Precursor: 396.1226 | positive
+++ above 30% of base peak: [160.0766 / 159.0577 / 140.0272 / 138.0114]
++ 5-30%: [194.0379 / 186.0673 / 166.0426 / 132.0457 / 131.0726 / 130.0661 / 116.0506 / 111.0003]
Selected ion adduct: [M+H]+. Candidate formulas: C20H18ClN5O2 (+1.1 ppm), C19H23Cl2N3O2 (-3.6 ppm), C19H19F2NO6 (-6.9 ppm); 149 CHNOPSFCl formulas within 10 ppm. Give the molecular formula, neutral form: C20H18ClN5O2. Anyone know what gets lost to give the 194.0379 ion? C10H10N4O. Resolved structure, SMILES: O=C(NC1CCN(c2ccc(Cl)cc2)C1=O)c1ccccc1Cn1cncn1. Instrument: Bruker timsTOF Pro 2. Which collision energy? 60 eV. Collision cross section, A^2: 190.5.
